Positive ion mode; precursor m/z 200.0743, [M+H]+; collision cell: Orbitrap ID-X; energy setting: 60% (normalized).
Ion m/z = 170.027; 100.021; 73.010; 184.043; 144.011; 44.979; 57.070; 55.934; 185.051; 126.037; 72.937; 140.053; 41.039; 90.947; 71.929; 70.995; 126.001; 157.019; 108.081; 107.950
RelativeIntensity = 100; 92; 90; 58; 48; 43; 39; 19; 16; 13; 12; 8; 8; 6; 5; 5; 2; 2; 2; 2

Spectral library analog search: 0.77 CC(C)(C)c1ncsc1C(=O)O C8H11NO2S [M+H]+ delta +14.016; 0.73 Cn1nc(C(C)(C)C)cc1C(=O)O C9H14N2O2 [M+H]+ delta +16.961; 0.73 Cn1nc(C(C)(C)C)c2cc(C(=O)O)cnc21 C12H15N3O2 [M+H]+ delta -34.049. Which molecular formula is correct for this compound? C9H13NO2S. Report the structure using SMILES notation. CC(C)(C)c1nc(C)c(C(=O)O)s1.
